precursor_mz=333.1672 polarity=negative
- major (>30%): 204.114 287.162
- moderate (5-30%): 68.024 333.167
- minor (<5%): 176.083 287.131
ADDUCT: [M+HCOO]-
NEUTRAL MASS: 288.1699
CANDIDATE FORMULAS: C14H28N2S2 (-1.4 ppm), C14H20N6O (-3.0 ppm), C16H29ClS (+4.0 ppm); 12 CHNOPSFCl formulas within 10 ppm
FORMULA: C14H20N6O
FRAGMENTS: 287.162 C14H19N6O-, 204.114 C11H14N3O-, 68.024 C2H2N3-
SMILES: CC(C)c1nccc(N2CCC(O)(Cn3ccnn3)C2)n1
INSTRUMENT: Bruker timsTOF Pro 2
COLLISION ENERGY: 20 eV
CCS: 195.7
